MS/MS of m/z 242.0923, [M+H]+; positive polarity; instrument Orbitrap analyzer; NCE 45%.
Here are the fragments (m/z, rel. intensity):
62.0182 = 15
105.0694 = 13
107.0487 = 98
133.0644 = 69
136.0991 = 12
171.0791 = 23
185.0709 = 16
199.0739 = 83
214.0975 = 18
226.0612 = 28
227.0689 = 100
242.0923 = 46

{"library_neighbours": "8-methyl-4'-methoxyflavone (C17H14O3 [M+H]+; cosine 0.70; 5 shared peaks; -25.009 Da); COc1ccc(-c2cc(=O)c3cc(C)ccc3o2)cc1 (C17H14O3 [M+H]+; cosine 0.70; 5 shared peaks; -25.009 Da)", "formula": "C13H11N3O2"}
